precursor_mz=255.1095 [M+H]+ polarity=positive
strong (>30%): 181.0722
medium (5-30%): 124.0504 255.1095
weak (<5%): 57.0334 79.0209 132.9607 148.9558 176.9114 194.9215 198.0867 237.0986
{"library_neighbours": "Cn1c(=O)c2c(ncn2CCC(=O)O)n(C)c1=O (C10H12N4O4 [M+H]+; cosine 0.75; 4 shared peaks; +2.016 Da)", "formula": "C10H14N4O4", "precursor_ion": "C10H15N4O4+", "np_class": "Alkaloids / Pseudoalkaloids", "groups": "alcohol, imidazole, pyrimidine", "name": "dyphylline", "smiles": "Cn1c(=O)c2c(ncn2CC(O)CO)n(C)c1=O", "instrument": "Orbitrap ID-X", "collision_energy": "NCE 30"}
